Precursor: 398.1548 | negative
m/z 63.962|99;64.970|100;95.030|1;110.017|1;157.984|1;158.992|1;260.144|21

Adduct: [M-H]-
Neutral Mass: 399.1628
Candidate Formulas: C15H31Cl2N5OS (-1.4 ppm), C18H26FN3O4S (-1.8 ppm), C9H25F4N9S2 (+2.6 ppm); 56 CHNOPSFCl formulas within 5 ppm
Formula: C18H26FN3O4S
Rdbe: 7
Smiles: CN1CCCCC1CN1CCN(S(=O)(=O)c2cc(F)cc(C(=O)O)c2)CC1
Instrument: Orbitrap ID-X
Collision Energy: NCE 60
